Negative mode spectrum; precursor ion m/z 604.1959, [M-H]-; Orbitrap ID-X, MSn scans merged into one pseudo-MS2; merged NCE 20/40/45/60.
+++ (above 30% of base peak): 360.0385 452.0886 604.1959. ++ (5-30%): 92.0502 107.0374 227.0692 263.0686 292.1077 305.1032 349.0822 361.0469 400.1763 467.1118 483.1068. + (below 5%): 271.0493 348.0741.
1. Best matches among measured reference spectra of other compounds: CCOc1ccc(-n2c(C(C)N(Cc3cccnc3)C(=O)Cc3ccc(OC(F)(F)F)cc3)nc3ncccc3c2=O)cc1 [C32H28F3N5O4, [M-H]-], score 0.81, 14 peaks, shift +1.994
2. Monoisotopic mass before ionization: 605.2050
3. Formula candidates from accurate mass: C32H33ClFN5O2S (+0.7 ppm), C32H27F4N5O3 (-3.0 ppm), C34H36ClNO5S (+4.8 ppm); 339 CHNOPSFCl formulas within 5 ppm
4. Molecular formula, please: C32H27F4N5O3
5. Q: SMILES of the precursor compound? c1c(CC(=O)N(Cc2cccnc2)C(C)c2nc3ncccc3c(=O)n2-c2ccc(OCC)cc2)ccc(F)c1C(F)(F)F
